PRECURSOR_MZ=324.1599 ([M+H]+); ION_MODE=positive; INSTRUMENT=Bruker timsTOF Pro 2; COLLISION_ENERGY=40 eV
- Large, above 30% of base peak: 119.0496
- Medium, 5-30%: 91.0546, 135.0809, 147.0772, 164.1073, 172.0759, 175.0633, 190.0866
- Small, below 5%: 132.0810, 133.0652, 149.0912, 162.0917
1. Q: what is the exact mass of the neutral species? 323.1521
2. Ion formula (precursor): C20H22NO3+
3. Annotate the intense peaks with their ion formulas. 164.1073 C10H14NO+; 119.0496 C8H7O+; 91.0546 C7H7+
4. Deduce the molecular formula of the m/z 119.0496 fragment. C8H7O+
5. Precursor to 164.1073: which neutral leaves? C10H8O2
6. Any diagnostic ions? 91.0546 = benzyl/tropylium
7. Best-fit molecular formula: C20H21NO3
8. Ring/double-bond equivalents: 11
9. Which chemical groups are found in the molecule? amide; methoxy; benzene ring
10. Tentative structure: COc1ccc2c(c1)CCN(C(=O)CC1OCc3ccccc31)C2
